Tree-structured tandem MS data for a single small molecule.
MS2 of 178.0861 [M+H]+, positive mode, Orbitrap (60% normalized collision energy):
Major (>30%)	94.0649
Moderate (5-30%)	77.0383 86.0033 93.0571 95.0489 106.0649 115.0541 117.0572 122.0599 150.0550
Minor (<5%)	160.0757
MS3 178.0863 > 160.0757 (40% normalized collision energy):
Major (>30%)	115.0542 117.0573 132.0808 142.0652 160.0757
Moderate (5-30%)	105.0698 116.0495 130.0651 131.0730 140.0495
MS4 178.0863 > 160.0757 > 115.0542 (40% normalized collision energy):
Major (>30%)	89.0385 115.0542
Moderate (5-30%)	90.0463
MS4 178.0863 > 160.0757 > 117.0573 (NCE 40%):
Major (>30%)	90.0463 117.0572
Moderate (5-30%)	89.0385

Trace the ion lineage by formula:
C10H12NO2+ -(H2O)-> C10H10NO+ -(CH3NO)-> C9H7+
C10H12NO2+ -(H2O)-> C10H10NO+ -(C2H3O)-> C8H7N+
- Anyone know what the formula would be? C10H11NO2
- Name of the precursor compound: 1,2,3,4-tetrahydroquinoline-5-carboxylic acid
- Assigned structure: O=C(O)c1cccc2c1CCCN2
